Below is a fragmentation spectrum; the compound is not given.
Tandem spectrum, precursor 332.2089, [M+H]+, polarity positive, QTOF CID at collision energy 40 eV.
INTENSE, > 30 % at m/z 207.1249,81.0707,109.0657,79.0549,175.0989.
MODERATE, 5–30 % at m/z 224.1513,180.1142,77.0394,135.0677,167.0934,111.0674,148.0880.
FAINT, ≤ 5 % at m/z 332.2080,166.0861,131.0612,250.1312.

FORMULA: C17H25N5O2
SMILES: COC1CC(CNC(=O)C(C)=C2CCC2)N(c2cc(N)ncn2)C1
